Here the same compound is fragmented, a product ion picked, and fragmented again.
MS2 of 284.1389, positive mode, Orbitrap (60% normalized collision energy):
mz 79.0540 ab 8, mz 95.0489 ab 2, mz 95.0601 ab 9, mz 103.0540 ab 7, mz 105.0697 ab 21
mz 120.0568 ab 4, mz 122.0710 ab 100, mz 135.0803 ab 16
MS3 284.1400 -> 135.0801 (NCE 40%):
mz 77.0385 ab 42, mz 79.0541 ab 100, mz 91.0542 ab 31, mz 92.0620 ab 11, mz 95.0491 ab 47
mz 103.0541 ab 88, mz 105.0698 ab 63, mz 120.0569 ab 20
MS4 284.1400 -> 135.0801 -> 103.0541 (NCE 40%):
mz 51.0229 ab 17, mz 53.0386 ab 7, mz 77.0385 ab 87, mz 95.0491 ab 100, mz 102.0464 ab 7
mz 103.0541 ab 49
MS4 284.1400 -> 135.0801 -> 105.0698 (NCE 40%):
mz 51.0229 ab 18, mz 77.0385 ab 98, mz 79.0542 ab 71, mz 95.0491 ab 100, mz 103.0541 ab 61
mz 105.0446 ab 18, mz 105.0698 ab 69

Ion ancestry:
C16H18N3O2+ -(C7H7N3O)-> C9H11O+ -(CH4O)-> C8H7+
C16H18N3O2+ -(C7H7N3O)-> C9H11O+ -(CH2O)-> C8H9+
adduct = [M+H-H2O]+
formula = C16H19N3O3
smiles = CCc1onc(C)c1NC(=O)N1CCc2ccc(O)cc2C1
